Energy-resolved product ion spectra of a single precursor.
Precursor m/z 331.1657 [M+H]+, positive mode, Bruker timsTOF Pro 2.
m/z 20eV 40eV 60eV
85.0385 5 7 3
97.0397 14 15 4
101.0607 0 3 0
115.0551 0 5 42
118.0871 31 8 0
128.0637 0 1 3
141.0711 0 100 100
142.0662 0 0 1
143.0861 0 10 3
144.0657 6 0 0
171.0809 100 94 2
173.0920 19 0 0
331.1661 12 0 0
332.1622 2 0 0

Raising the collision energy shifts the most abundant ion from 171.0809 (C12H11O+) to 141.0711 (C11H9+).
Major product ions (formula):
173.0920 C7H13N2O3+, 171.0809 C12H11O+, 143.0861 C11H11+, 141.0711 C11H9+, 118.0871 C5H12NO2+, 115.0551 C9H7+, 97.0397 C4H5N2O+
Best-fit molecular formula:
C18H22N2O4
Resolved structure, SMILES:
COc1ccc2ccccc2c1CNC(=O)NCC1OCCCO1
Name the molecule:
1-[(1,3-dioxan-2-yl)methyl]-3-[(2-methoxynaphthalen-1-yl)methyl]urea
